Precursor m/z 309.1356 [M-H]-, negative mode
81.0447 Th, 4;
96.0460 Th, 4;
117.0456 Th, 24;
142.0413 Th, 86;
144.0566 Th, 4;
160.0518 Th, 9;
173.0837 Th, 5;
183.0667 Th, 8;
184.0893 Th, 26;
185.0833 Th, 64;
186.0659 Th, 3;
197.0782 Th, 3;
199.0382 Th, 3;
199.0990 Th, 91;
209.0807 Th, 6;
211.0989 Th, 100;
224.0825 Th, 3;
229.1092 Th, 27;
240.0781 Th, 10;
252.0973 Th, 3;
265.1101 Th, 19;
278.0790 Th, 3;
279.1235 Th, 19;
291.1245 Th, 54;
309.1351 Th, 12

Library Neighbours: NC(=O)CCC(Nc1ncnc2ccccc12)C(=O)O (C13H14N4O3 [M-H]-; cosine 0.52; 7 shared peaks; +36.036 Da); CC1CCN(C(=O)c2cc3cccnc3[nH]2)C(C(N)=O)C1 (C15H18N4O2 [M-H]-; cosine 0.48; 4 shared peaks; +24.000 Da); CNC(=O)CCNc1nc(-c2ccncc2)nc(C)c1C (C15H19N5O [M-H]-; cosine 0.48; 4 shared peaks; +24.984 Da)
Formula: C17H18N4O2
Smiles: o1cccc1CNc1nc(N2CCOCC2)nc2ccccc12
Name: N-[(furan-2-yl)methyl]-2-(morpholin-4-yl)quinazolin-4-amine
Instrument: Bruker timsTOF Pro 2
Collision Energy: 40 eV
Ccs: 177.2
